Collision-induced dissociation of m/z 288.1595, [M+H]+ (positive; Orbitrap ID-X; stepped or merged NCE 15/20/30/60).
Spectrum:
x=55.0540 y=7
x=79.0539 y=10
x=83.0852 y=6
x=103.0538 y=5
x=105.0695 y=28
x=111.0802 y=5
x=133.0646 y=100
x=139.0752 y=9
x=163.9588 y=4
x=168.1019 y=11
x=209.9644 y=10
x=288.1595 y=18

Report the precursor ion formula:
C17H22NO3+
Fragment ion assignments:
168.1019 C9H14NO2+; 139.0752 C8H11O2+; 133.0646 C9H9O+; 105.0695 C8H9+; 79.0539 C6H7+
Fragment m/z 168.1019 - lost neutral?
C8H8O
Proposed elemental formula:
C17H21NO3
Resolved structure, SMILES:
O=C(NCc1cccc2c1OCC2)C12CCCC1OCC2
